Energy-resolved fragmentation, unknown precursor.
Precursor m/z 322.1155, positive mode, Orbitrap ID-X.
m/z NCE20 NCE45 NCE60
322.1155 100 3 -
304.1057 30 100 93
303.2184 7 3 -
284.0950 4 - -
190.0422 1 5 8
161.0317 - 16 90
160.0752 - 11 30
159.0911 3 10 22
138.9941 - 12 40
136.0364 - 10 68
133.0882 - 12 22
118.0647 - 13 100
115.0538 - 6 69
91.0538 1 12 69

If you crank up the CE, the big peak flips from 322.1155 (C16H15F3N3O+) to 118.0647 (C8H8N+).
Give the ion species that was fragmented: [M+H]+
Which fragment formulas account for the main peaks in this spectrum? 304.1057 C16H13F3N3+, 161.0317 C6H4F3N2+, 160.0752 C10H10NO+, 133.0882 C9H11N+, 118.0647 C8H8N+, 115.0538 C9H7+, 91.0538 C7H7+
Molecular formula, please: C16H14F3N3O
Connectivity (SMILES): Cc1nc(C(=O)N2c3ccccc3CC2C)cc(C(F)(F)F)n1
